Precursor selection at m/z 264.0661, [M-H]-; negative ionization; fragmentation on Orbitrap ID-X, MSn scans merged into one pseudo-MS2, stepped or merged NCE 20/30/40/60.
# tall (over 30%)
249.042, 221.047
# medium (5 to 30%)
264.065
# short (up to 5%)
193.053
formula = C16H11NO3
np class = Alkaloids / Tyrosine alkaloids
groups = lactam, phenol, methoxy, benzene ring
smiles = c1c(OC)c(O)c2c3c(cc4ccccc42)NC(=O)c13
name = Piperolactam A
reported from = Piper longum, Houttuynia cordata, Piper sanctum, among others
